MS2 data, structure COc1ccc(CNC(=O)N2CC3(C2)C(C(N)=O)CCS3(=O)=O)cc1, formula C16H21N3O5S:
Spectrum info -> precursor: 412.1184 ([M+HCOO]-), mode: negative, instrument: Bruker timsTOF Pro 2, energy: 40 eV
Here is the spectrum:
m/z|相対強度
203.049|1.00
160.044|0.13
139.087|0.12
90.985|0.08
122.061|0.06
153.067|0.03
137.072|0.02
64.969|0.02
Collision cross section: 202.2
